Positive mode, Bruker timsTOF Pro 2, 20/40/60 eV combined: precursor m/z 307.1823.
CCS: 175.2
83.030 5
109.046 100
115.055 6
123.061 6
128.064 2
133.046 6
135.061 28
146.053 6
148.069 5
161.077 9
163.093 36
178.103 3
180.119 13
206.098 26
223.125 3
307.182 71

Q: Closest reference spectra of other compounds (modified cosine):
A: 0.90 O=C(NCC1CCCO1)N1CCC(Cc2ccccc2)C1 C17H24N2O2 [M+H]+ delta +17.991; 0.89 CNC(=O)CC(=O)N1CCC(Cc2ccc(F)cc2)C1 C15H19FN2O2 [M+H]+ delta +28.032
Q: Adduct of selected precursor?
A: [M+H]+
Q: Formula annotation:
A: C17H23FN2O2
Q: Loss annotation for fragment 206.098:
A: C5H11NO
Q: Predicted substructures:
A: urea, benzene ring, pyrrolidine, aryl fluoride
Q: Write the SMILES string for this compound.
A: O=C(NCC1CCCO1)N1CCC(Cc2ccc(F)cc2)C1
